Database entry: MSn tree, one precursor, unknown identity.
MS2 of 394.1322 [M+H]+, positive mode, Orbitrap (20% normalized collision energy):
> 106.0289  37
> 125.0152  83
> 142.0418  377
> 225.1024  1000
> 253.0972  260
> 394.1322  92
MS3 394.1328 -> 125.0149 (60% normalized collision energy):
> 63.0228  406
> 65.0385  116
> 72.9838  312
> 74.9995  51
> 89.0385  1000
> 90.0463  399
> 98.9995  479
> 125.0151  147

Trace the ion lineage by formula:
C22H21ClN3O2+ -(C15H15N3O2)-> C7H6Cl+
{"formula": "C22H20ClN3O2", "smiles": "O=C(NCc1ccccc1Cl)C(Cc1ccccc1)NC(=O)c1cccnc1"}
